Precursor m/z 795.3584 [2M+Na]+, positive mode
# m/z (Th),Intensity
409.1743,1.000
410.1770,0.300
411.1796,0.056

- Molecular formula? C21H26N2O5
- Which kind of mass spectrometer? Bruker timsTOF Pro 2
- Which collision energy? stepped 20/40/60 eV
- Collision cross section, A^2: 267.5
